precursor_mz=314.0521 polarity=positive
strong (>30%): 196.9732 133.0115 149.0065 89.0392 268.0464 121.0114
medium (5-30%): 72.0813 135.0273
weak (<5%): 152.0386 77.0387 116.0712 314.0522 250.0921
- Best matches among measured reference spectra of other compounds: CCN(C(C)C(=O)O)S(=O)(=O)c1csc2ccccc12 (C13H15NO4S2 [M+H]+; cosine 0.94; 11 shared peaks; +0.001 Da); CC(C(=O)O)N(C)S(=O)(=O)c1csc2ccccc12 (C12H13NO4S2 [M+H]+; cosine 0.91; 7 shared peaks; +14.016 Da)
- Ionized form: [M+H]+
- Formula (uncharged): C13H15NO4S2
- From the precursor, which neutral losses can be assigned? CH2O2 (formic acid (or H2O + CO)) to 268.0464
- What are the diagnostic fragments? 77.0387 = phenyl
- Output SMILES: CCCN(CC(=O)O)S(=O)(=O)c1csc2ccccc12
- Which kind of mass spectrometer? Bruker timsTOF Pro 2
- Collision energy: 20/40/60 eV combined
- CCS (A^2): 160.7
